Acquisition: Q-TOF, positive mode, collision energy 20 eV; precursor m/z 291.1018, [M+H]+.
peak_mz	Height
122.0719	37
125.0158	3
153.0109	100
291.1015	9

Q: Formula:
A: C14H15ClN4O
Q: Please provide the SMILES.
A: n1c[nH]c(C2(NC(=O)c3ccc(Cl)cc3C)CCC2)n1
Q: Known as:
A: 4-chloro-2-methyl-N-[1-(4H-1,2,4-triazol-3-yl)cyclobutyl]benzamide
